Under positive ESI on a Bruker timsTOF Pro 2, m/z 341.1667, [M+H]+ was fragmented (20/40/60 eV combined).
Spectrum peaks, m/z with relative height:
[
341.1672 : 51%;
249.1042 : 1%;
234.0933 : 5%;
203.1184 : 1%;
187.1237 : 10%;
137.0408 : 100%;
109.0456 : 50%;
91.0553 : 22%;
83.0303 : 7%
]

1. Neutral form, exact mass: 340.1587
2. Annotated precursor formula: C20H22FN2O2+
3. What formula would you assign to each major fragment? 234.0933 C13H13FNO2+; 137.0408 C8H6FO+; 109.0456 C7H6F+
4. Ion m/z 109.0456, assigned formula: C7H6F+
5. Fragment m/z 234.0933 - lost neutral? C7H9N
6. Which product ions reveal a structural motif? 109.0456 = fluorobenzyl
7. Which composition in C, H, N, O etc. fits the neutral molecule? C20H21FN2O2
8. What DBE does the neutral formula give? 11
9. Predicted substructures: amide; benzene ring; pyrrolidine; aryl fluoride
10. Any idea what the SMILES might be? C1(C(=O)NCc2ccccc2)CCN(C(=O)c2ccc(C)c(F)c2)C1
11. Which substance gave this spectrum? N-benzyl-1-(3-fluoro-4-methylbenzoyl)pyrrolidine-3-carboxamide
